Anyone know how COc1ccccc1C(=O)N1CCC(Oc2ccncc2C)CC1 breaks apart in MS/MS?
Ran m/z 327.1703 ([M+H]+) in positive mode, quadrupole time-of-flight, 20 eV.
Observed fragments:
large, over 30%: 135.045 [C8H7O2+]
medium, 5 to 30%: 110.061 [C6H8NO+] 218.118 [C13H16NO2+]
small, up to 5%: 244.098 327.171 [C19H23N2O3+]
CCS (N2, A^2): 187.7
